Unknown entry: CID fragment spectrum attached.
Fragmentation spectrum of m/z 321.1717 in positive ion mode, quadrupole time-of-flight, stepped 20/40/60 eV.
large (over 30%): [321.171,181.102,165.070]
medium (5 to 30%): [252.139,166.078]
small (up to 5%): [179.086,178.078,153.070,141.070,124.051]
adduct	[M+H]+
neutral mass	320.1637
precursor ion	C19H21N4O+
formula	C19H20N4O
groups	amide; benzene ring
smiles	Cc1cccc(-c2cccc(CNC(=O)CCn3cncn3)c2)c1
